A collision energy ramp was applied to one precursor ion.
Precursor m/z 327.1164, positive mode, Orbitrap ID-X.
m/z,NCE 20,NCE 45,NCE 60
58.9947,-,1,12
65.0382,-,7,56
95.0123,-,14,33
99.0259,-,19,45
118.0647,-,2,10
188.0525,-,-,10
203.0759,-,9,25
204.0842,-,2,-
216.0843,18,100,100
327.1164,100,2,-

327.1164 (C18H19N2O2S+) is most intense at low collision energy but is overtaken by 216.0843 (C13H14NS+) at high collision energy.
Q: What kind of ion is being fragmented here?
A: [M+H]+
Q: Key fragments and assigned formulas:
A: 216.0843 C13H14NS+, 203.0759 C12H13NS+, 95.0123 C5H3O2+
Q: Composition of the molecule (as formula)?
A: C18H18N2O2S
Q: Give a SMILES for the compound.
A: Cc1cccc(-c2nc(C)c(CCNC(=O)c3ccco3)s2)c1
